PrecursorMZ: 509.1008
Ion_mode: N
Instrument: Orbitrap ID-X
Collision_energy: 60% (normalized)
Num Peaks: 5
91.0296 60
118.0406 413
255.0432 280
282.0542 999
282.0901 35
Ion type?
[M+HCOO]-
Mass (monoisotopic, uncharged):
464.1031
Top-ranked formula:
C22H18Cl2N8
Fragmentation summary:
118.0406 C6H4N3-, 91.0296 C5H3N2-
Class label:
Pyrimidines and pyrimidine derivatives
Proposed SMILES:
Cc1cnc(-c2cnc(NCCNc3ccc(C#N)cn3)nc2-c2ccc(Cl)cc2Cl)[nH]1
